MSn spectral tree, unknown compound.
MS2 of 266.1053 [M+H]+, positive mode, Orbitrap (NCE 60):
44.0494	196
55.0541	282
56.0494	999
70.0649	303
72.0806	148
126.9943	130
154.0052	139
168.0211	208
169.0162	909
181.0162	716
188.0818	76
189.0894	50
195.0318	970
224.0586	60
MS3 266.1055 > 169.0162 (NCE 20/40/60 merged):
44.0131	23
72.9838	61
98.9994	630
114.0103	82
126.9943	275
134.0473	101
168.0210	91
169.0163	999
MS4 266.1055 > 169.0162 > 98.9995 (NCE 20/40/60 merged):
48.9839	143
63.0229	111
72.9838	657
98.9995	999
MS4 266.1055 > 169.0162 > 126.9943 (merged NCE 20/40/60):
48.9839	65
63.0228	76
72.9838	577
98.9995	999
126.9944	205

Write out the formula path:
C13H17ClN3O+ -(C6H11N)-> C7H6ClN2O+ -(CH2N2)-> C6H4ClO+
Formula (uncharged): C13H16ClN3O
Candidate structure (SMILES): c12cc(Cl)ccc1oc(N1CCNC(C)CC1)n2
